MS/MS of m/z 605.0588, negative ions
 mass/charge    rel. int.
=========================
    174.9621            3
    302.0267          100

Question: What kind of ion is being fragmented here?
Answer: [2M-H]-
Question: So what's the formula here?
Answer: C12H14ClNO4S
Question: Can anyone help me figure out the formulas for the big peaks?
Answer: 302.0267 C12H13ClNO4S-
Question: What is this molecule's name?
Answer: 2-[N-(cyclopropylmethyl)-3-chlorobenzenesulfonamido]acetic acid
Question: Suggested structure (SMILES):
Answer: O=C(O)CN(CC1CC1)S(=O)(=O)c1cccc(Cl)c1
Question: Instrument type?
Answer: Bruker timsTOF Pro 2
Question: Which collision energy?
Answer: 20 eV
Question: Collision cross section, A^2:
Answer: 228.4
